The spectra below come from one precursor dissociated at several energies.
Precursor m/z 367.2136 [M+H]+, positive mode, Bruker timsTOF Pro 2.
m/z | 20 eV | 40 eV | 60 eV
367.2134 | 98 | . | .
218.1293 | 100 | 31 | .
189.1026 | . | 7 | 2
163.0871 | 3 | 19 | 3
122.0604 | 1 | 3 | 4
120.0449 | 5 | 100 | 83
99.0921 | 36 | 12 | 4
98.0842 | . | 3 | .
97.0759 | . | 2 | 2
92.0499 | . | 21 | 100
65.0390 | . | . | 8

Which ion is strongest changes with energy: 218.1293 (C12H16N3O+) at the low end, 92.0499 (C6H6N+) at the high end.
Product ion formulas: 218.1293 C12H16N3O+; 163.0871 C9H11N2O+; 120.0449 C7H6NO+; 99.0921 C5H11N2+; 92.0499 C6H6N+. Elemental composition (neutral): C21H26N4O2. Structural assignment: Cc1ccc(C(=O)N2CCN(CC(=O)Nc3c(C)cccc3C)CC2)cn1. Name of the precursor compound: N-(2,6-dimethylphenyl)-2-[4-(6-methylpyridine-3-carbonyl)piperazin-1-yl]acetamide.
